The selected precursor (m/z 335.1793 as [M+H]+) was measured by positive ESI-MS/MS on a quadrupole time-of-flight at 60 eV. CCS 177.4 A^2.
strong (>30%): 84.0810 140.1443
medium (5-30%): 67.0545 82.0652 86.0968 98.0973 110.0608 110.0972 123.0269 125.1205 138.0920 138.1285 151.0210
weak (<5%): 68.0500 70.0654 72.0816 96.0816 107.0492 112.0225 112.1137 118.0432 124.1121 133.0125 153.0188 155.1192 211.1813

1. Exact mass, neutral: 334.1715
2. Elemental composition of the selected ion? C18H27N2O2S+
3. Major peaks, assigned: 140.1443 C9H18N+; 138.0920 C8H12NO+; 84.0810 C5H10N+
4. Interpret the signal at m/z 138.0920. C8H12NO+
5. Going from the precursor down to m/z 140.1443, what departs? C9H9NO2S
6. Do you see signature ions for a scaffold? 84.0810 = tetrahydropyridinium (piperidine type)
7. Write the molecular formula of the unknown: C18H26N2O2S
8. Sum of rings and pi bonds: 7
9. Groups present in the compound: amide, tertiary amine, thioether, benzene ring, piperidine
10. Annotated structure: CC(C)CN1CCC(NC(=O)C2CSc3ccccc3O2)CC1
11. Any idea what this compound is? N-[1-(2-methylpropyl)piperidin-4-yl]-2,3-dihydro-1,4-benzoxathiine-2-carboxamide
